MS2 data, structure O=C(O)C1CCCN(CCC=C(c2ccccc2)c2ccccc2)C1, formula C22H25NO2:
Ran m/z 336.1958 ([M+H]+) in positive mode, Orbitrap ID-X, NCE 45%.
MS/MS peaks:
91.0541	60
128.0620	5
129.0698	100
142.0863	3
168.1022	3
181.1014	2
